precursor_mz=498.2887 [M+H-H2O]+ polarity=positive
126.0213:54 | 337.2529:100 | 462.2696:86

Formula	C26H45NO7S
Fragments	462.2696 C26H40NO4S+; 337.2529 C24H33O+; 126.0213 C2H8NO3S+
Rdbe	5
Class	Steroids and steroid derivatives
Np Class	Terpenoids > Steroids
Groups	amide, alcohol, sulfonic acid, steroid-type tetracycle
Smiles	C12(C)CCC(O)CC1CC(O)C1C2CC(O)C2(C)C(C(C)CCC(=O)NCCS(=O)(=O)O)CCC12
Main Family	Hominidae
Instrument	Orbitrap ID-X
Collision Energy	NCE 20
